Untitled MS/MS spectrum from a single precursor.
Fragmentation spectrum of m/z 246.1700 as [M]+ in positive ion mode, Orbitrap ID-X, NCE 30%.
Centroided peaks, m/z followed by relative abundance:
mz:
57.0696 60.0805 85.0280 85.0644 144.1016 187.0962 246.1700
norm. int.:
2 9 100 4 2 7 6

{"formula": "C12H24NO4+", "name": "isovaleryl-l-carnitine", "smiles": "CC(C)CC(=O)OC(CC(=O)O)C[N+](C)(C)C"}
